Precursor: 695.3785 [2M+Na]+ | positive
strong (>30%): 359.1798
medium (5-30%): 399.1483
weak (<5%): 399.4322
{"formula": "C20H24N4O", "rdbe": "11", "instrument": "Bruker timsTOF Pro 2", "collision_energy": "60 eV", "ccs": "252.5"}
